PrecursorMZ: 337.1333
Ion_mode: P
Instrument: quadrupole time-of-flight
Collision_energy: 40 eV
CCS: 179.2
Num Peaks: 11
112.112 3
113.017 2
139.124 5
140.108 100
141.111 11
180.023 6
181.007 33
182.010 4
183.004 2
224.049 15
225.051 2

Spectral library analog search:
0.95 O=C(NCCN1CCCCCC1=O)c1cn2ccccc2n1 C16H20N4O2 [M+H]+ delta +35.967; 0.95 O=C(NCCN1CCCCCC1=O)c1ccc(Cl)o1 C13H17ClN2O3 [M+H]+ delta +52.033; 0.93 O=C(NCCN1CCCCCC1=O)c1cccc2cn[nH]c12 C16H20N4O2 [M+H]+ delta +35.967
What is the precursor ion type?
[M+H]+
Suggest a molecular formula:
C15H20N4O3S
Report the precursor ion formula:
C15H21N4O3S+
Annotate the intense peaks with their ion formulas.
224.049 C9H10N3O2S+; 181.007 C7H5N2O2S+; 140.108 C8H14NO+
In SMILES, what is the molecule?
O=C(NCCN1CCCCCC1=O)c1cnc2n(c1=O)CCS2
Q: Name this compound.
5-oxo-N-[2-(2-oxoazepan-1-yl)ethyl]-2H,3H,5H-[1,3]thiazolo[3,2-a]pyrimidine-6-carboxamide
